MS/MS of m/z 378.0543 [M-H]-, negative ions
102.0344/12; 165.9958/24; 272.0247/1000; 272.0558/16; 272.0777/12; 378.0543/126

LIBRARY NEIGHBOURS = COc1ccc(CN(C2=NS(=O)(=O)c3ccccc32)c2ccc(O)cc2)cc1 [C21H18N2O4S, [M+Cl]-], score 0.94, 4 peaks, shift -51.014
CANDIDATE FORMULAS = C16H17ClF3NO2S (-1.3 ppm), C9H14ClF4N7OS (+2.8 ppm), C15H6F5N7 (+2.9 ppm), C19H13N3O4S (-2.9 ppm), C12H18F4NO4PS (-3.8 ppm); 80 CHNOPSFCl formulas within 5 ppm
FORMULA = C19H13N3O4S
SMILES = O=C(Oc1ccc(NC2=NS(=O)(=O)c3ccccc32)cc1)c1cccnc1
INSTRUMENT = Orbitrap ID-X
COLLISION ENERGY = 45% (normalized)
